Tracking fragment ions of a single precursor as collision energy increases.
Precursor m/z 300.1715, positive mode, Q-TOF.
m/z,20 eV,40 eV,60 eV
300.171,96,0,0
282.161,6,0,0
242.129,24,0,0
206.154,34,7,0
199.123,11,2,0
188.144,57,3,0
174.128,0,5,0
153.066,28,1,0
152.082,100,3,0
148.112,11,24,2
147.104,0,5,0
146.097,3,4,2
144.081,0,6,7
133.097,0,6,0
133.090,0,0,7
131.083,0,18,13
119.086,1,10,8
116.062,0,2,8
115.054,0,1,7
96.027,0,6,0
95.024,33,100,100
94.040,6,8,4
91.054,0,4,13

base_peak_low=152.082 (C7H10N3O+); base_peak_high=95.024 (C4H3N2O+)
{"adduct": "[M+H]+", "fragments": "242.129 C14H16N3O+, 206.154 C13H20NO+, 188.144 C13H18N+, 153.066 C7H9N2O2+, 152.082 C7H10N3O+, 148.112 C10H14N+, 95.024 C4H3N2O+, 91.054 C7H7+", "formula": "C17H21N3O2", "smiles": "Cc1ccc(C)c(C2CN(C(=O)c3cc[nH]n3)C(C)CO2)c1", "name": "2-(2,5-dimethylphenyl)-5-methyl-4-(1H-pyrazole-3-carbonyl)morpholine"}
